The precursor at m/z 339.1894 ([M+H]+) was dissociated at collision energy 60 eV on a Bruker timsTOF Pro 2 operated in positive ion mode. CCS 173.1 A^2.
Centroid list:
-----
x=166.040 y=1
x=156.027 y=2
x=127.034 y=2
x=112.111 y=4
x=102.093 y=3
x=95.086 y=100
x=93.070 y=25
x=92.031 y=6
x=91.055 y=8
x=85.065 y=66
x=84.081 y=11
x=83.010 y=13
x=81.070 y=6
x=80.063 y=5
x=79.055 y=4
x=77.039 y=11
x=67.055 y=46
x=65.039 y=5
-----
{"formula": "C15H25F3N2O3", "smiles": "CC1(NC(=O)NCC2CCCCC2OCC(F)(F)F)CCOC1", "name": "3-(3-methyloxolan-3-yl)-1-{[2-(2,2,2-trifluoroethoxy)cyclohexyl]methyl}urea"}
